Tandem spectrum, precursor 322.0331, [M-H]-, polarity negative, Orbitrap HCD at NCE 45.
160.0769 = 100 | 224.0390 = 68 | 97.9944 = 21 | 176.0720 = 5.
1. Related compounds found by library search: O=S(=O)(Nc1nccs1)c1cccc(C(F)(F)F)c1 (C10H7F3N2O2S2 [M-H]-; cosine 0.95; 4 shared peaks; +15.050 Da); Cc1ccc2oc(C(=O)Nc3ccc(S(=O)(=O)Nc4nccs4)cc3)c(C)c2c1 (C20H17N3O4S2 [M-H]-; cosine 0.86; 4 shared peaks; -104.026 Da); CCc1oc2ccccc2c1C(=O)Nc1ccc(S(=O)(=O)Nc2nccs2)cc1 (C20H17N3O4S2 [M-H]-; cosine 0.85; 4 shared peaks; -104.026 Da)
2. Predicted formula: C13H13N3O3S2
3. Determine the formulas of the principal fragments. 224.0390 C10H10NO3S-, 160.0769 C10H10NO-, 97.9944 C3H2N2S-
4. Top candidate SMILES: c1cnc(NS(=O)(=O)c2ccc(NC(=O)C3CC3)cc2)s1
